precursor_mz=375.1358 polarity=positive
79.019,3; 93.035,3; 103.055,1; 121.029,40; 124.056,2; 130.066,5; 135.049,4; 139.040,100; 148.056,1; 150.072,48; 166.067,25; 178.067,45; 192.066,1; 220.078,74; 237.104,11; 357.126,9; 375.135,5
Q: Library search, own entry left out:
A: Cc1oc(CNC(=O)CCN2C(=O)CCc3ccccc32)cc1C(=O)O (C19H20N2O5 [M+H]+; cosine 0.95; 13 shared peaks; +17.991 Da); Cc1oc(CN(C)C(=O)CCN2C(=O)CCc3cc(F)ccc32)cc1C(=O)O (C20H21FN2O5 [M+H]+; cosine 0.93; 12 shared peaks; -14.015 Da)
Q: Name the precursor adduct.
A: [M+H]+
Q: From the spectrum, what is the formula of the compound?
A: C19H19FN2O5
Q: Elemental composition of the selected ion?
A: C19H20FN2O5+
Q: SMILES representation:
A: Cc1oc(CNC(=O)CCN2C(=O)CCc3cc(F)ccc32)cc1C(=O)O
Q: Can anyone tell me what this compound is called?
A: 5-{[3-(6-fluoro-2-oxo-1,2,3,4-tetrahydroquinolin-1-yl)propanamido]methyl}-2-methylfuran-3-carboxylic acid
Q: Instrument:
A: Bruker timsTOF Pro 2
Q: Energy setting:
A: stepped 20/40/60 eV
Q: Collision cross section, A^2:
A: 193.4
